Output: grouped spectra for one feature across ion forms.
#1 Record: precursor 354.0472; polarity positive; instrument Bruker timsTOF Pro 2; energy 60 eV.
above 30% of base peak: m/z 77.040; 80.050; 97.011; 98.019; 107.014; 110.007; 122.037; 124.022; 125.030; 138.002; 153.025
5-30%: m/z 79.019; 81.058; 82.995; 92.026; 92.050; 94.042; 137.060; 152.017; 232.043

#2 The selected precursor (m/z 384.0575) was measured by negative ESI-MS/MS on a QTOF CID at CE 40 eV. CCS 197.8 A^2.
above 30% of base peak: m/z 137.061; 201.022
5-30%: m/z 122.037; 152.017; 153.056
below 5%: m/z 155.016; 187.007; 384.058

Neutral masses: 385.0661 from 354.0472 as [M+H-CH3OH]+; 385.0648 from 384.0575 as [M-H]-.
{"formula": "C16H19NO6S2", "fragments": "from the [M-H]- precursor, 201.022 C8H9O4S-, 152.017 C7H6NOS-, 137.061 C8H9O2-, 122.037 C7H6O2-", "smiles": "COC(=O)c1c(NS(=O)(=O)c2cc(OC)cc(OC)c2)sc(C)c1C"}
